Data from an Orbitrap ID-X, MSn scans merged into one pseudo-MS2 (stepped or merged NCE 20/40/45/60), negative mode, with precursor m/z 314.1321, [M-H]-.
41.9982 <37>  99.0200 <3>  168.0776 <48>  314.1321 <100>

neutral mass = 315.1394
candidate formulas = C14H19F2N3O3 (-0.2 ppm), C11H24Cl2FN5 (+0.3 ppm), C12H21F4N3S (+0.5 ppm), C15H23FNO3P (-1.8 ppm); 17 CHNOPSFCl formulas within 5 ppm
formula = C14H19F2N3O3
fragments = 168.0776 C7H10N3O2-; 99.0200 C3H3N2O2-; 41.9982 CNO-
smiles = O=C1NC(=O)C2(CCCN(C(=O)C3CCC(F)(F)CC3)C2)N1
